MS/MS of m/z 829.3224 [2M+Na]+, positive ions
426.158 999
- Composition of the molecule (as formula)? C19H25N5O3S
- Total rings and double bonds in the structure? 10
- Which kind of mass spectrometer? Bruker timsTOF Pro 2
- CE: 20/40/60 eV combined
- CCS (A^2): 290.8
